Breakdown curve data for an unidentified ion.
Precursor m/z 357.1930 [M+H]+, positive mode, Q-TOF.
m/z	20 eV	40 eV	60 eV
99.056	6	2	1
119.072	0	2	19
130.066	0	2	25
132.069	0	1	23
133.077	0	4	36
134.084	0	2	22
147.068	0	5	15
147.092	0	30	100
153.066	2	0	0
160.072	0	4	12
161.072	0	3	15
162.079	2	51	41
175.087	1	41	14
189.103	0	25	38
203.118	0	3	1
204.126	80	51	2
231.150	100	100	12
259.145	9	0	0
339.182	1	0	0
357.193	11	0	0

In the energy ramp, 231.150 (C14H19N2O+) starts as the base peak and 147.092 (C9H11N2+) ends as it.
FORMULA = C19H24N4O3
SMILES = CCCN1C(=O)CCc2cc(NC(C)C(=O)Nc3cc(C)on3)ccc21
NAME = N-(5-methyl-1,2-oxazol-3-yl)-2-[(2-oxo-1-propyl-1,2,3,4-tetrahydroquinolin-6-yl)amino]propanamide
